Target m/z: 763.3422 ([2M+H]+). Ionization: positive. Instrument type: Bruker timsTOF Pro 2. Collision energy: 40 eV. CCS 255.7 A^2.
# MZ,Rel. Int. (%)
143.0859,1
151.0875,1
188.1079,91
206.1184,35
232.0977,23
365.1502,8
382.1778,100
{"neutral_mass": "381.1689", "formula": "C21H23N3O4", "precursor_ion": "C42H47N6O8+", "smiles": "NC(=O)c1ccc(CNC(=O)N2CCC(c3ccccc3C(=O)O)CC2)cc1"}
